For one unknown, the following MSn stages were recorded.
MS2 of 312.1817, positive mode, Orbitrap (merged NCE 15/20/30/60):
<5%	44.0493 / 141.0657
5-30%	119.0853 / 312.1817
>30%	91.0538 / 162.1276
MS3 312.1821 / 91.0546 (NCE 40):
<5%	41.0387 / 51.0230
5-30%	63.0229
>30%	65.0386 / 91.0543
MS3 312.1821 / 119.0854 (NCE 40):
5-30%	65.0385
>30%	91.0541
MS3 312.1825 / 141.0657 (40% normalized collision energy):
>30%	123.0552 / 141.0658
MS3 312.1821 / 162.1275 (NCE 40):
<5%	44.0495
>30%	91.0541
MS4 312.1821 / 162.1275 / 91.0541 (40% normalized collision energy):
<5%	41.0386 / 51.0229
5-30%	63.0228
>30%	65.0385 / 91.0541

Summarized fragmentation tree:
C17H22N5O+, minus C10H15N5O gives C7H7+
C17H22N5O+, minus C8H11N5O gives C9H11+
C17H22N5O+, minus C6H6N4O gives C11H16N+, minus C4H9N gives C7H7+
ADDUCT	[M+H]+
FORMULA	C17H21N5O
SMILES	CC(CN(C)Cc1nnc2c(=O)n(C)ccn12)c1ccccc1
